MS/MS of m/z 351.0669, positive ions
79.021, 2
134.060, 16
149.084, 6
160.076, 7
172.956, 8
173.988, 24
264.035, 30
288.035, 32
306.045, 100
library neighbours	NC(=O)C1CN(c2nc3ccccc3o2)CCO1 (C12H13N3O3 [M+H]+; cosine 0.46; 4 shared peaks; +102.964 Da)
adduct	[M+H]+
neutral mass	350.0589
formula	C17H16Cl2N2O2
precursor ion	C17H17Cl2N2O2+
fragments	306.045 C16H14Cl2NO+, 288.035 C16H12Cl2N+, 264.035 C14H12Cl2N+
rdbe	10
class	Organic oxygen compounds > Organooxygen compounds > Carbonyl compounds
smiles	CC(=O)c1ccc(C)cc1NC(C(N)=O)c1c(Cl)cccc1Cl
name	loviride
instrument	Orbitrap ID-X
collision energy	NCE 30%
